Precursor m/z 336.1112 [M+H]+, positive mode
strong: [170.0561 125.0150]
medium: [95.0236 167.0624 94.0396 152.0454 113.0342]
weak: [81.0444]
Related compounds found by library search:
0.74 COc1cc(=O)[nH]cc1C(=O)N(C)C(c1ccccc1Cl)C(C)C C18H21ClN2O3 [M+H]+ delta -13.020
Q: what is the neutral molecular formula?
C16H18ClN3O3
Parent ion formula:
C16H19ClN3O3+
Identify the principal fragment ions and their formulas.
170.0561 C6H8N3O3+; 167.0624 C10H12Cl+; 125.0150 C7H6Cl+; 95.0236 C4H3N2O+; 94.0396 C4H4N3+
Give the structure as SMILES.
CC(C)(Cc1ccccc1Cl)NC(=O)Cn1ccc(C(=O)O)n1
MS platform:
Orbitrap ID-X
Which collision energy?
stepped or merged NCE 15/20/60
